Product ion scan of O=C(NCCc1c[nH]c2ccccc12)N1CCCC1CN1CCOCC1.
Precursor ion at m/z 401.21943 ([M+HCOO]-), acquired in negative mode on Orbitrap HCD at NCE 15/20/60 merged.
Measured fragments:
over 30%: 355.21399 | 5 to 30%: 44.99771; 41.99809 | up to 5%: 185.07161; 159.09227
